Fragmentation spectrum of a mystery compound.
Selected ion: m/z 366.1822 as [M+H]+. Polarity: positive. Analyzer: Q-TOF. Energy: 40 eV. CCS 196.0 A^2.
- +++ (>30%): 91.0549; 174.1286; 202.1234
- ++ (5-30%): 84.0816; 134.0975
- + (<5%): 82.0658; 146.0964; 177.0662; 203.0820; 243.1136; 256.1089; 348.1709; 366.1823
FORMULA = C21H23N3O3
SMILES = O=C1COc2cc(NC(=O)C3CCCN(Cc4ccccc4)C3)ccc2N1
